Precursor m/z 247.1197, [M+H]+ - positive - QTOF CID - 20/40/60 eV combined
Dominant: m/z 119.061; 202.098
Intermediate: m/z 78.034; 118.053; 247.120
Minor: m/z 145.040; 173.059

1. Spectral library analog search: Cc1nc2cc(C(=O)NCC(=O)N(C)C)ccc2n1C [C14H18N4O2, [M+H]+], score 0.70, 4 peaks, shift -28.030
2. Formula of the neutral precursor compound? C12H14N4O2
3. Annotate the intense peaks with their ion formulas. 202.098 C11H12N3O+, 119.061 C7H7N2+, 118.053 C7H6N2+
4. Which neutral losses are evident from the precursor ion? CH3NO (formamide (or NH3 + CO)) to 202.098
5. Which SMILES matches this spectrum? CCC(NC(=O)c1cnc2ccccn12)C(N)=O
6. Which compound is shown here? (2R)-2-({imidazo[1,2-a]pyridin-3-yl}formamido)butanamide
